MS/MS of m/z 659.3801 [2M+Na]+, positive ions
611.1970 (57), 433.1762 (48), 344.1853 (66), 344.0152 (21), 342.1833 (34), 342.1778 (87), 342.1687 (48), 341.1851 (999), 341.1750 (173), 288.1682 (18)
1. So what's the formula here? C18H26N2O3
2. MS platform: Bruker timsTOF Pro 2
3. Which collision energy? 20 eV
4. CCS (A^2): 247.4
